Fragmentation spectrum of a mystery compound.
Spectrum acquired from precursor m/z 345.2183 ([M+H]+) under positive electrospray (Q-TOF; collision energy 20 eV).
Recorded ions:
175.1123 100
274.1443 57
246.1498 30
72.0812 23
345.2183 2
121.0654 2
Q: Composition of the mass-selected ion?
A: C20H29N2O3+
Q: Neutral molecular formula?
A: C20H28N2O3
Q: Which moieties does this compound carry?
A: amide, methoxy, benzene ring, pyrrolidine
Q: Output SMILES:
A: COc1ccc(C2(C(=O)NC(C)C(=O)N3CCCC3)CCCC2)cc1
